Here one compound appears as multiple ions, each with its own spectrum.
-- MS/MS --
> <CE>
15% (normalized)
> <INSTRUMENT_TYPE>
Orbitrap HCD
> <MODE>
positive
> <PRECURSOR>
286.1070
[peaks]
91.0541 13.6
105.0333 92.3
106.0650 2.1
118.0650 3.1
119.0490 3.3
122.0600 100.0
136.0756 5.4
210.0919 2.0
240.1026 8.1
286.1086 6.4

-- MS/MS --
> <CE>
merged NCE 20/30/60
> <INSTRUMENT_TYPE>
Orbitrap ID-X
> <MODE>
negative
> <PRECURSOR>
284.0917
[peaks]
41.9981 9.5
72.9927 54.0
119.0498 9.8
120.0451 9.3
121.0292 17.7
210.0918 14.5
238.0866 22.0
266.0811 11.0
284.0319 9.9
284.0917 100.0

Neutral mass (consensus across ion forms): 285.0997 from 286.1070 as [M+H]+, 285.0990 from 284.0917 as [M-H]-
FORMULA: C16H15NO4
FRAGMENTS: from the [M-H]- precursor, 266.0811 C16H12NO3-, 238.0866 C15H12NO2-, 210.0918 C14H12NO-, 119.0498 C8H7O-, 72.9927 C2HO3-
CLASS: Benzoic acids and derivatives
SMILES: O=C(NC(c1ccccc1)C(O)C(=O)O)c1ccccc1
